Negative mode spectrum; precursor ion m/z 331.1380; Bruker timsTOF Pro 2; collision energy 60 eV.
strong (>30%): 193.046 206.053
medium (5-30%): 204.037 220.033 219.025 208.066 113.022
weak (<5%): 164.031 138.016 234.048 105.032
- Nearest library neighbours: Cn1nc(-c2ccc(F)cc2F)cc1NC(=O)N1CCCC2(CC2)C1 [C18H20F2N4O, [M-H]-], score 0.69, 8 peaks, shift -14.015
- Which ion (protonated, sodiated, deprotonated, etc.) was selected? [M-H]-
- Which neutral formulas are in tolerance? C17H18F2N4O (+1.2 ppm), C16H25FO4S (-1.5 ppm), C13H26F2O5S (-4.9 ppm), C15H28Cl2F2O (-9.8 ppm); 53 CHNOPSFCl formulas within 10 ppm
- Top-ranked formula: C17H18F2N4O
- Key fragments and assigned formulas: 220.033 C10H4F2N3O-, 206.053 C10H6F2N3-, 204.037 C10H4F2N3-, 164.031 C9H4F2N-, 113.022 C6H3F2-
- Compound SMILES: Cn1nc(-c2cc(F)cc(F)c2)cc1NC(=O)N1CCCC2CC21
